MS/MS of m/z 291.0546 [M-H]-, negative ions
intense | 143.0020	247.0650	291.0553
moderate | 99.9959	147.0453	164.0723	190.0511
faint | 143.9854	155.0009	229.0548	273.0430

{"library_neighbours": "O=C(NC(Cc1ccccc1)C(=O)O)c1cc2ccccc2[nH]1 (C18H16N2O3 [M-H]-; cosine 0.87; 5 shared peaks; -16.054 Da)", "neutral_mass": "292.0615", "formula": "C14H13ClN2O3", "precursor_ion": "C14H12ClN2O3-", "fragments": "247.0650 C13H12ClN2O-; 190.0511 C10H8NO3-; 143.0020 C5H4ClN2O-", "smiles": "O=C(NC(Cc1ccccc1)C(=O)O)c1cc(Cl)c[nH]1", "instrument": "Bruker timsTOF Pro 2", "collision_energy": "20 eV", "ccs": "165.7"}
